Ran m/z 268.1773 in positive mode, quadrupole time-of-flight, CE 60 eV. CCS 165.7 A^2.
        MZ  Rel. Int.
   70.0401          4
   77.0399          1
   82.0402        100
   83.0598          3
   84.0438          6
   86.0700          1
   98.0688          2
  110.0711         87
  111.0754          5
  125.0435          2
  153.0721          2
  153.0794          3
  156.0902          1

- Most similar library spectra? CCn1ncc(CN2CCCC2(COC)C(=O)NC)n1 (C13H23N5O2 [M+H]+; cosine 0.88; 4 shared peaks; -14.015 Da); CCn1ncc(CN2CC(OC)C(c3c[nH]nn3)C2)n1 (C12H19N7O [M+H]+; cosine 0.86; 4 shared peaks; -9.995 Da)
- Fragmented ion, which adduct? [M+H]+
- Molecule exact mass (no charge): 267.1695
- Candidate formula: C12H21N5O2
- Any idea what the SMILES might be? CCn1cnnc1CNC(=O)N1CC(C)OCC1C
